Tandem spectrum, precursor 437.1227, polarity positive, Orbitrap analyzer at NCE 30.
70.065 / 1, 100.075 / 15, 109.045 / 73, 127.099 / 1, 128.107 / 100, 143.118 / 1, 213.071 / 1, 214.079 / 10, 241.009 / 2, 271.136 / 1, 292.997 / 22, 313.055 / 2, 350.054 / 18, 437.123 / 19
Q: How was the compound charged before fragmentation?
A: [M+H]+
Q: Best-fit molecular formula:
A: C21H26BrFN2O2
Q: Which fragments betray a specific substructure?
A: 109.045 = fluorobenzyl; 100.075 = methylene-morpholinium
Q: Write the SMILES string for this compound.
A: Fc1ccccc1COc1ccc(Br)cc1CNCCCN1CCOCC1
